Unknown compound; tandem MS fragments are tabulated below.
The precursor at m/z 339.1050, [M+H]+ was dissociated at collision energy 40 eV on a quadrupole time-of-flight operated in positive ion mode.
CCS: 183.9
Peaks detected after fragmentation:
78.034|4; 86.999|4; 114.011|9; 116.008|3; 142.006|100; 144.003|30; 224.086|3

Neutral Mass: 338.0968
Precursor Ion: C15H20ClN4OS+
Fragments: 142.006 C6H5ClNO+; 114.011 C5H5ClN+; 78.034 C5H4N+
Formula: C15H19ClN4OS
Groups: amide, piperazine, thiazole, aryl chloride
Smiles: Cc1nc(N2CCN(C(=O)c3cc(Cl)cn3C)CC2)sc1C
